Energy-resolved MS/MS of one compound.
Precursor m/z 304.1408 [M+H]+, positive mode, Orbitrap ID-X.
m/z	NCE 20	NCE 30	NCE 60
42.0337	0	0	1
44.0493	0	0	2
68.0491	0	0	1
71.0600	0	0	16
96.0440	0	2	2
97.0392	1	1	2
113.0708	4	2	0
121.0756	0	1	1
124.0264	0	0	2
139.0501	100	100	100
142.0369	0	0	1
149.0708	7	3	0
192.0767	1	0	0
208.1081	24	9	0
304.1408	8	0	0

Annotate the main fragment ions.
208.1081 C10H14N3O2+, 139.0501 C6H7N2O2+, 71.0600 C3H7N2+
Give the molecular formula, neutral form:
C14H17N5O3
In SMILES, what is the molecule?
COc1nn(C)cc1C(=O)N1CCC(Oc2cccnn2)C1
